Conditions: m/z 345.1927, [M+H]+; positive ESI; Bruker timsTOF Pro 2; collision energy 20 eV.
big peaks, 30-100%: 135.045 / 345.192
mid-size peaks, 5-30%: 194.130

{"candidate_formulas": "C13H27F3N4OS (-1.0 ppm), C18H24N4O3 (+1.7 ppm), C14H29FO8 (+2.3 ppm), C17H28O7 (+5.6 ppm), C15H25F5N2O (-9.5 ppm); 43 CHNOPSFCl formulas within 10 ppm", "formula": "C18H24N4O3", "precursor_ion": "C18H25N4O3+", "rdbe": "9", "groups": "amide; methoxy; benzene ring", "smiles": "COc1ccccc1C(=O)NC1CCCCC1Cc1n[nH]c(=O)n1C"}
